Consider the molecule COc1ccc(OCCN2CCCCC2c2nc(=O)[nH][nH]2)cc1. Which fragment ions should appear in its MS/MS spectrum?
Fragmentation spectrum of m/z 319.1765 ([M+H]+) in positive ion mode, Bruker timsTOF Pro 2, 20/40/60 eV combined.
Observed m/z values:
strong (>30%): 234.150 319.177
medium (5-30%): 83.074 96.081 110.097 111.105 151.075 152.082 195.125
weak (<5%): 82.066 94.066 98.097 136.051
CCS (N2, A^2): 174.1
